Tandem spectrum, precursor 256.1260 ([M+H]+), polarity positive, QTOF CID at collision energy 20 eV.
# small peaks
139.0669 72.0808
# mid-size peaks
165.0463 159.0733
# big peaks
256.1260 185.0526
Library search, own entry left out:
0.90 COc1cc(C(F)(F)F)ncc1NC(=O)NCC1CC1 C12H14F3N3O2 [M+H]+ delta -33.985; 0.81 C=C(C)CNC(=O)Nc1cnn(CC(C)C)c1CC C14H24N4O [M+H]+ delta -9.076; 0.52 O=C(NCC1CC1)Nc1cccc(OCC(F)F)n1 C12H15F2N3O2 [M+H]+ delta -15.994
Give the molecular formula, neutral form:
C12H15F2N3O
Which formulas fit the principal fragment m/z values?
185.0526 C8H7F2N2O+; 165.0463 C8H6FN2O+; 159.0733 C7H9F2N2+; 139.0669 C7H8FN2+
What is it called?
1-[6-(difluoromethyl)-5-methylpyridin-3-yl]-3-[(1R,2R)-2-methylcyclopropyl]urea
Structure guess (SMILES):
N(C(=O)NC1CC1C)c1cnc(C(F)F)c(C)c1
